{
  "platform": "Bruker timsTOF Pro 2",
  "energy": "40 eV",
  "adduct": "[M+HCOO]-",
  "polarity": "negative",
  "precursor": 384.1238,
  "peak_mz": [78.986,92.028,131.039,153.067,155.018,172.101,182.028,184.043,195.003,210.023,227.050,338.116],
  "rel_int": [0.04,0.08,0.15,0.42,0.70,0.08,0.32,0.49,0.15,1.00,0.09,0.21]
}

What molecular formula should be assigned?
C15H21N3O4S
Give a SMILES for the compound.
CN1CCCC(NC(=O)NCc2cccc(S(C)(=O)=O)c2)C1=O
